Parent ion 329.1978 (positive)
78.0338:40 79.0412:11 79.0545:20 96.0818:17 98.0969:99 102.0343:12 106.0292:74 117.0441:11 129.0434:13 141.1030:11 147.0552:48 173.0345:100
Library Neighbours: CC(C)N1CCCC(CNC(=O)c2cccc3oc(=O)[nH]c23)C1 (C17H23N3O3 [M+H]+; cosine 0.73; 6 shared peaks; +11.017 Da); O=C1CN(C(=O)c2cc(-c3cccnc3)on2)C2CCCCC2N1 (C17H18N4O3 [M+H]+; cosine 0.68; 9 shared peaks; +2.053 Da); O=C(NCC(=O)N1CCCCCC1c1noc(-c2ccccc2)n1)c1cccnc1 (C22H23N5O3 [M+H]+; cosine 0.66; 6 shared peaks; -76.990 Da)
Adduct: [M+H]+
Candidate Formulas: C18H24N4O2 (+1.8 ppm), C10H28N6O4S (+3.8 ppm), C15H25F5N2 (-10.0 ppm); 29 CHNOPSFCl formulas within 10 ppm
Formula: C18H24N4O2
Precursor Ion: C18H25N4O2+
Fragments: 173.0345 C9H5N2O2+, 147.0552 C8H7N2O+, 98.0969 C6H12N+
Rdbe: 9
Name: N-{2-[1-(propan-2-yl)pyrrolidin-3-yl]ethyl}-5-(pyridin-3-yl)-1,2-oxazole-3-carboxamide
Smiles: CC(C)N1CCC(CCNC(=O)c2cc(-c3cccnc3)on2)C1
Instrument: Bruker timsTOF Pro 2
Collision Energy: 60 eV
Ccs: 188.2
